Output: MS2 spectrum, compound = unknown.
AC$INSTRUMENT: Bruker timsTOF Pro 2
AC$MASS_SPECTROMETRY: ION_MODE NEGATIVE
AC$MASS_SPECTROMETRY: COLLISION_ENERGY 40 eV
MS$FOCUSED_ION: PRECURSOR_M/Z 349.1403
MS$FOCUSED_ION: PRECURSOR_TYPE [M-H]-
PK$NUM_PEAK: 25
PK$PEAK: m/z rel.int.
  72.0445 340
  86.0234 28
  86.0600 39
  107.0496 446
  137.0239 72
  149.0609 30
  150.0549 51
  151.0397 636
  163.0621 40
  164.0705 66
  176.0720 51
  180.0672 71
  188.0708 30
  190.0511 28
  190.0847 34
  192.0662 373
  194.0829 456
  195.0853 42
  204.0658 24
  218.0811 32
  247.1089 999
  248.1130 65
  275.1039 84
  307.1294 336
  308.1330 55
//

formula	C17H22N2O6
smiles	c1ccc(C(=O)N2CCOC(CN(CC(=O)O)C(C)=O)C2)cc1OC
